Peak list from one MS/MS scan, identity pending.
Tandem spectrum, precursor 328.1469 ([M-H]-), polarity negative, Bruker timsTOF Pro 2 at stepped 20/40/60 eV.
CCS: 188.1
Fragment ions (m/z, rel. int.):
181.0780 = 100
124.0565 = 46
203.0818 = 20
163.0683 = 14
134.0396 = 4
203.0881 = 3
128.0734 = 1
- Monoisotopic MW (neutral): 329.1540
- Assign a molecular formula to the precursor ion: C18H19FN3O2-
- Major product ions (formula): 203.0818 C11H11N2O2-, 181.0780 C9H10FN2O-, 163.0683 C9H8FN2-, 134.0396 C8H5FN-, 124.0565 C7H7FN-
- What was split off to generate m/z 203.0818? C7H8FN
- Assigned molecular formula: C18H20FN3O2
- What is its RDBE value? 10
- Groups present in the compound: amide, urea, benzene ring, aryl fluoride
- Proposed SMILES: Cc1ccc(CNC(=O)NCC(=O)Nc2ccc(F)cc2C)cc1
- Compound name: N-(4-fluoro-2-methylphenyl)-2-({[(4-methylphenyl)methyl]carbamoyl}amino)acetamide
